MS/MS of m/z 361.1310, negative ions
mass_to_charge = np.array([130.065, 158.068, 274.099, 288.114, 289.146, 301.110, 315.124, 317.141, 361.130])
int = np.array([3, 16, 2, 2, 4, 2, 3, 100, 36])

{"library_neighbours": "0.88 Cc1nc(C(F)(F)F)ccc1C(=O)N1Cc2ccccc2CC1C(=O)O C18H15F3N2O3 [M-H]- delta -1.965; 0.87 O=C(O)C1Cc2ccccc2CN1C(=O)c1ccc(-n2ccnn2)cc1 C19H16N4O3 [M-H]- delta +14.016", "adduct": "[M-H]-", "formula": "C20H18N4O3", "fragments": "317.141 C19H17N4O-; 289.146 C18H17N4-", "smiles": "O=C(c1ccc(-n2cncn2)cc1C)N1Cc2ccccc2CC1C(=O)O", "instrument": "Bruker timsTOF Pro 2", "collision_energy": "20 eV", "ccs": "203.2"}
